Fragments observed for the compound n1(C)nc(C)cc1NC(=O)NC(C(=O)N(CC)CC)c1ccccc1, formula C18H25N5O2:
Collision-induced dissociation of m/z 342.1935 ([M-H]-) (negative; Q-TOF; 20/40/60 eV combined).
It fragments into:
S (>30%) | 110.0729 [C5H8N3-], 269.1046 [C14H13N4O2-]
M (5-30%) | 95.0495 [C6H7O-], 104.0511 [C7H6N-], 205.1348 [C12H17N2O-], 231.1141 [C13H15N2O2-], 241.1100 [C13H13N4O-], 342.1945 [C18H24N5O2-]
W (<5%) | 102.0354 [C7H4N-], 108.0563 [C5H6N3-], 132.0460 [C8H6NO-]
